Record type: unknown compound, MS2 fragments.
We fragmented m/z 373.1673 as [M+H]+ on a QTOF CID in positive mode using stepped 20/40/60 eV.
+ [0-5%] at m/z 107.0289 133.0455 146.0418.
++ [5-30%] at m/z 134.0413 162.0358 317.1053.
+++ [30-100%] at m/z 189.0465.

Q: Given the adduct [M+H]+, what is the neutral mass? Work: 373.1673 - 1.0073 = 372.1600 Da.
Formula: C19H21FN4O3, +0.7 ppm, RDBE 11 (one of 81 candidates at 10 ppm).
The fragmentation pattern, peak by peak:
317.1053 C15H14FN4O3+, loss of butene (C4H8)
189.0465 C10H6FN2O+, loss of C9H16N2O2
Taken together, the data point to N-({5-[(tert-butoxy)methyl]-1,2-oxazol-3-yl}methyl)-3-(4-fluorophenyl)-1H-pyrazole-4-carboxamide (C19H21FN4O3; C(C)(C)(C)OCc1cc(CNC(=O)c2c[nH]nc2-c2ccc(F)cc2)no1).
